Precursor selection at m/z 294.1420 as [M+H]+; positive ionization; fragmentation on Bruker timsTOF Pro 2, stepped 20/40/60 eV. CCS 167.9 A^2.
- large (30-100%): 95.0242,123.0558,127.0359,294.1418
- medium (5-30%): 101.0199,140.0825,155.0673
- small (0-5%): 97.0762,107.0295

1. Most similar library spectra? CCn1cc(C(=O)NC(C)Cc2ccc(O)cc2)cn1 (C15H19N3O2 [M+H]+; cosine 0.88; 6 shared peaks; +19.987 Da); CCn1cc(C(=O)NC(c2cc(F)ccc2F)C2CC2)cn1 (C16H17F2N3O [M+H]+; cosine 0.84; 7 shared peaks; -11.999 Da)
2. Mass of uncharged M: 293.1340
3. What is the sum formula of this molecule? C15H17F2N3O
4. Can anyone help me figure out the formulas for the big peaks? 155.0673 C9H9F2+, 140.0825 C6H10N3O+, 127.0359 C7H5F2+, 123.0558 C6H7N2O+, 95.0242 C4H3N2O+
5. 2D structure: CCn1cc(C(=O)NCC(C)c2ccc(F)c(F)c2)cn1
